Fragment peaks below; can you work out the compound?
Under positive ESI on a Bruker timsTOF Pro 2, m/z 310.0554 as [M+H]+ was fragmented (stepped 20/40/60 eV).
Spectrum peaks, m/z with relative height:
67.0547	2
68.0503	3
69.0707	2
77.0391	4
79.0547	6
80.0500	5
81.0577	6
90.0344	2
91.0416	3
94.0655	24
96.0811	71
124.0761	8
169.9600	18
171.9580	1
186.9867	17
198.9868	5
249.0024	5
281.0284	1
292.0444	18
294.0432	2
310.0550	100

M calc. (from [M+H]+): 310.0554 - 1.0073 = 309.0481 Da
Elemental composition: C13H16BrN3O, +1.5 ppm, RDBE 7.
Fragment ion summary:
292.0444 C13H15BrN3+, loss of water (H2O)
186.9867 C6H8BrN2+, loss of C7H9NO
169.9600 C6H5BrN+, loss of C7H12N2O
124.0761 C7H10NO+, loss of C6H7BrN2
96.0811 C6H10N+, loss of C7H7BrN2O
94.0655 C6H8N+, loss of C7H9BrN2O
81.0577 C5H7N+, loss of C8H10BrN2O
Which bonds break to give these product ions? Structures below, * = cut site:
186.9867 *NCc1ncccc1Br
169.9600 *Cc1ncccc1Br
124.0761 *C(=O)C12CCC1CNC2
96.0811 *C12CCC1CNC2
Matched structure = rac-(1R,5R)-N-[(3-bromopyridin-2-yl)methyl]-3-azabicyclo[3.2.0]heptane-1-carboxamide, C13H16BrN3O, O=C(NCc1ncccc1Br)C12CCC1CNC2
